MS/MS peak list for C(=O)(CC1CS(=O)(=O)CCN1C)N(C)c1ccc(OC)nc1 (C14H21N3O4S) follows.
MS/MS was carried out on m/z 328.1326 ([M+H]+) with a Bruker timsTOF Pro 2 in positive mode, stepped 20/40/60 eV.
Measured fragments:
high, >30%: 148.0441 [C5H10NO2S+] / 181.0984 [C9H13N2O2+]
mid, 5-30%: 82.0660 [C5H8N+] / 149.0525 [C5H11NO2S+] / 328.1329 [C14H22N3O4S+]
low, <5%: 83.0736 [C5H9N+] / 84.0817 [C5H10N+] / 120.0126 [C3H6NO2S+] / 124.0642 [C6H8N2O+] / 139.0877 [C7H11N2O+] / 166.0749 [C8H10N2O2+]
Ion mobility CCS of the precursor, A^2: 179.8
